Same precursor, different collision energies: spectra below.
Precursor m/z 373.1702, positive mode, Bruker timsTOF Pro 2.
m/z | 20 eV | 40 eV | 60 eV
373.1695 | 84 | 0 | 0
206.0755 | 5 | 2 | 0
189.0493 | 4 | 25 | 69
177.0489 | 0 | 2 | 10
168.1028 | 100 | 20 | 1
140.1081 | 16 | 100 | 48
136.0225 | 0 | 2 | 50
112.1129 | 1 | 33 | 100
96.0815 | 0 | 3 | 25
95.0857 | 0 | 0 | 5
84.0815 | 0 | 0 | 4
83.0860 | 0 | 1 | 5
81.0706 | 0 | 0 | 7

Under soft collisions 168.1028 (C9H14NO2+) leads; under hard collisions 112.1129 (C7H14N+) leads.
adduct: [M+H]+
fragments: 189.0493 C10H9N2S+; 177.0489 C9H9N2S+; 168.1028 C9H14NO2+; 140.1081 C8H14NO+; 112.1129 C7H14N+; 96.0815 C6H10N+
formula: C19H24N4O2S
smiles: O=C(CN1CCCCCCC1=O)NCCc1nc(-c2ccccn2)cs1
